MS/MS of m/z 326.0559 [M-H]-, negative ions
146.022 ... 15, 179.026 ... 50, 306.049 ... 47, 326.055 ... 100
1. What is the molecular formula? C14H9F4N3O2
2. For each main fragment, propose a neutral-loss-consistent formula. 306.049 C14H7F3N3O2-; 179.026 C8H4FN2O2-; 146.022 C6H3F3N-
3. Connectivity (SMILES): c1(C(=O)Nc2ccc(C(N)=O)cc2F)cccnc1C(F)(F)F
4. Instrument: Bruker timsTOF Pro 2
5. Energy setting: 20 eV
6. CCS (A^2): 167.7
